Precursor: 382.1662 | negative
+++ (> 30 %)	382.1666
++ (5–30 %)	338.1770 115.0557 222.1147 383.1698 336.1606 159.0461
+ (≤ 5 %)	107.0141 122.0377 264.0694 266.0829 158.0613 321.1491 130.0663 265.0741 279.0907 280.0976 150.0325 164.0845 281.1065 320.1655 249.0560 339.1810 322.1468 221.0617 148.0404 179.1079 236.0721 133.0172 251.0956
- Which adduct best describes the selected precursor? [M-H]-
- Formula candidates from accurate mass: C22H25NO5 (+0.5 ppm), C13H27F2N7S2 (-0.7 ppm), C16H26N5O4P (+3.2 ppm), C23H23F2NO2 (+9.9 ppm); 70 CHNOPSFCl formulas within 10 ppm
- Based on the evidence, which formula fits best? C22H25NO5
- Compound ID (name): 2-[3-methoxy-4-(2-methylpropoxy)benzamido]-2,3-dihydro-1H-indene-2-carboxylic acid
- SMILES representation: COc1cc(C(=O)NC2(C(=O)O)Cc3ccccc3C2)ccc1OCC(C)C
- Instrument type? Bruker timsTOF Pro 2
- Collision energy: stepped 20/40/60 eV
- CCS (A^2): 209.2
